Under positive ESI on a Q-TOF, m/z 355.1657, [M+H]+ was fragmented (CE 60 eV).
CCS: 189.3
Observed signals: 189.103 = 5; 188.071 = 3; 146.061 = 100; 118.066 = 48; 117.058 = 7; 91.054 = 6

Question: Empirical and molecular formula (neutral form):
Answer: C20H22N2O4
Question: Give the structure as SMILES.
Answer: COc1ccccc1OCCNC(=O)c1ccc2c(c1)CCN2C(C)=O
Question: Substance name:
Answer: 1-acetyl-N-[2-(2-methoxyphenoxy)ethyl]-2,3-dihydro-1H-indole-5-carboxamide
